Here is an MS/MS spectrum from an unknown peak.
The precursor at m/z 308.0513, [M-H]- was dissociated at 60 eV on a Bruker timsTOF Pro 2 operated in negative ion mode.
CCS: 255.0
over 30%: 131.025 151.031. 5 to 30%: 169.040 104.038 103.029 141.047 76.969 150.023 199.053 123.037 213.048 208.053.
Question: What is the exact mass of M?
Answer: 309.0583
Question: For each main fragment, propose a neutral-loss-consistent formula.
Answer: 151.031 C7H4FN2O-, 131.025 C7H3N2O-, 104.038 C6H4N2-, 103.029 C6H3N2-, 76.969 CHO2S-
Question: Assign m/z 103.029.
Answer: C6H3N2-
Question: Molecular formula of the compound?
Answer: C13H12FN3O3S
Question: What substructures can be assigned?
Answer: amide; aniline nitrogen; sulfonamide; benzene ring; pyridine; aryl fluoride
Question: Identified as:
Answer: N-(4-fluoro-3-methanesulfonamidophenyl)pyridine-2-carboxamide
Question: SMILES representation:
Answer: CS(=O)(=O)Nc1cc(NC(=O)c2ccccn2)ccc1F
